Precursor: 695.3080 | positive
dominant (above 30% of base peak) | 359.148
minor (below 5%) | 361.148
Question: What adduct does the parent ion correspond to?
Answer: [2M+Na]+
Question: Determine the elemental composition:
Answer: C19H20N4O2
Question: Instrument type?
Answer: Bruker timsTOF Pro 2
Question: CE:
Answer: 20 eV
Question: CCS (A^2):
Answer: 259.1
